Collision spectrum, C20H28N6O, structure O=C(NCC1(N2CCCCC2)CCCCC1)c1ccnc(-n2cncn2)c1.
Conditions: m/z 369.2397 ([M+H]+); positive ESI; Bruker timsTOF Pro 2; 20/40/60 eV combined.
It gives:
s (above 30% of base peak):
86.0965 [C5H12N+] 95.0860 [C7H11+] 190.0729 [C8H8N5O+] 369.2408 [C20H29N6O+]
m (5-30%):
67.0546 [C5H7+] 145.0515 [C7H5N4+] 163.0623 173.0466 [C8H5N4O+] 284.1513 [C15H18N5O+]
w (below 5%):
118.0406 121.0397 [C6H5N2O+] 202.0727 [C9H8N5O+]
Collision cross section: 194.8
